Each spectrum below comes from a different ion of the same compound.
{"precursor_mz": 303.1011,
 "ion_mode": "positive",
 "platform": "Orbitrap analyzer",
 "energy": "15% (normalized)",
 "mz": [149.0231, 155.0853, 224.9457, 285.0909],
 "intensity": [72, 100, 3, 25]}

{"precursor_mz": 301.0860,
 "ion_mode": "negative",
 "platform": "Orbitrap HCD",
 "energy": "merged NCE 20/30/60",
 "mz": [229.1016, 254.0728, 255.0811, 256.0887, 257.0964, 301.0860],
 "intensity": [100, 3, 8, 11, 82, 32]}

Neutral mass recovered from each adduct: 302.0938 from 303.1011 as [M+H]+, 302.0933 from 301.0860 as [M-H]-.
What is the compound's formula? C20H14O3. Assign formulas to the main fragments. from the [M-H]- precursor, 257.0964 C19H13O-; 256.0887 C19H12O-; 255.0811 C19H11O-; 229.1016 C18H13-. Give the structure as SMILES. O=C(O)c1ccccc1C(=O)c1ccc2c3c(cccc13)CC2.
